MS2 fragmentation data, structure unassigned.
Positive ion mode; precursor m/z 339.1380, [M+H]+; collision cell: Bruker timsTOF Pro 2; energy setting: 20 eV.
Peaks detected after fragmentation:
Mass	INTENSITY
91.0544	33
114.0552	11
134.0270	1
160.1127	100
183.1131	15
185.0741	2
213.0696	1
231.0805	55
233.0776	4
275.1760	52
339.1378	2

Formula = C16H22N2O4S
Smiles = O=C(C1CCCN1S(=O)(=O)Cc1ccccc1)N1CCOCC1
Name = 4-(1-phenylmethanesulfonylpyrrolidine-2-carbonyl)morpholine
